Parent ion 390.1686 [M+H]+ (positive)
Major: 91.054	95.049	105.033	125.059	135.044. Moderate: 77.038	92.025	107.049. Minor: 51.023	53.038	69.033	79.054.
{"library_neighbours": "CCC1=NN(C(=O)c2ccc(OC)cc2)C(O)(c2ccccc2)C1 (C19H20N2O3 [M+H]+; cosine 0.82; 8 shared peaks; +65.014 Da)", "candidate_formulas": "C19H24ClN5O2 (-1.4 ppm), C18H28ClNO6 (+2.1 ppm), C24H23NO4 (-3.6 ppm); 49 CHNOPSFCl formulas within 5 ppm", "formula": "C24H23NO4", "fragments": "135.044 C8H7O2+; 105.033 C7H5O+; 95.049 C6H7O+", "smiles": "CCC(Oc1cccc(NC(=O)c2cccc(OC)c2)c1)C(=O)c1ccccc1", "instrument": "Orbitrap ID-X", "collision_energy": "60% (normalized)"}
